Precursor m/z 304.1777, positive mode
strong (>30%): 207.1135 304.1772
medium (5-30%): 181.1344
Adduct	[M+H]+
Formula	C15H21N5O2
Groups	amide; imidazole; pyrazole
Smiles	O1CCCC(C(=O)Nc2ccn(C)n2)C1c1nccn1CC
Instrument	Bruker timsTOF Pro 2
Collision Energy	20 eV
Ccs	167.0
